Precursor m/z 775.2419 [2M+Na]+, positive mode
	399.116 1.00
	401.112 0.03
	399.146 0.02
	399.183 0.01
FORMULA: C19H21FN2O3S
RDBE: 10
INSTRUMENT: Bruker timsTOF Pro 2
COLLISION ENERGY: 40 eV
CCS: 260.7
